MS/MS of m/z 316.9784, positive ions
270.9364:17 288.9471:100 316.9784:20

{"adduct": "[M+H]+", "formula": "C10H9IN2O2", "precursor_ion": "C10H10IN2O2+", "fragments": "288.9471 C8H6IN2O2+; 270.9364 C8H4IN2O+", "smiles": "CCOC(=O)c1cccn2c(I)cnc12", "name": "ethyl 3-iodoimidazo[1,2-a]pyridine-8-carboxylate", "instrument": "Orbitrap ID-X", "collision_energy": "30% (normalized)"}
